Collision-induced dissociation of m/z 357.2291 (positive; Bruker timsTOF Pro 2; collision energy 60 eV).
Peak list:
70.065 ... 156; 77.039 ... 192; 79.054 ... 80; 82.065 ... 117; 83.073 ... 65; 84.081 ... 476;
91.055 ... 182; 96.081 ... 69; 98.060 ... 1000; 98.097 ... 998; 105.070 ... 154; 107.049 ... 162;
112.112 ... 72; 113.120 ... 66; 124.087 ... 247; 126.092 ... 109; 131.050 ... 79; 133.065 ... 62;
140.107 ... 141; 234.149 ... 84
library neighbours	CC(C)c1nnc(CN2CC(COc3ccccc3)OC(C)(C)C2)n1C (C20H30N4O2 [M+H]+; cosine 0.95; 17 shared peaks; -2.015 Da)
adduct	[M+H]+
formula	C20H28N4O2
rdbe	9
smiles	Cn1c(CN2CC(COc3ccccc3)OC(C)(C)C2)nnc1C1CC1
name	4-[(5-cyclopropyl-4-methyl-4H-1,2,4-triazol-3-yl)methyl]-2,2-dimethyl-6-(phenoxymethyl)morpholine
